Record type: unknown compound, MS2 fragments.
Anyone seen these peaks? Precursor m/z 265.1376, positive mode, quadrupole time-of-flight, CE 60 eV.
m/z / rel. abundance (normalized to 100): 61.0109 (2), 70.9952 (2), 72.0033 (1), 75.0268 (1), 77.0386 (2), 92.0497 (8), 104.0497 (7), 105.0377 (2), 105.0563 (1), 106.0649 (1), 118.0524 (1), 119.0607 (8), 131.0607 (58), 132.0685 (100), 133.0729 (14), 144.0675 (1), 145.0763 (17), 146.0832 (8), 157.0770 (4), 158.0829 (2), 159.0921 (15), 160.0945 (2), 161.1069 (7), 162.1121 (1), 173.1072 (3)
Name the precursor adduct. [M+H]+. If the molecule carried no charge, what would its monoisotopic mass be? 264.1296. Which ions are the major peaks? 145.0763 C9H9N2+, 132.0685 C8H8N2+, 131.0607 C8H7N2+. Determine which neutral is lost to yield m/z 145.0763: C5H12OS. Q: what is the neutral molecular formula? C14H20N2OS. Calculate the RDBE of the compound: 6. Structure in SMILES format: CCCc1nc2ccccc2n1CC(O)CSC. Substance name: 1-(methylsulfanyl)-3-(2-propyl-1H-1,3-benzodiazol-1-yl)propan-2-ol.
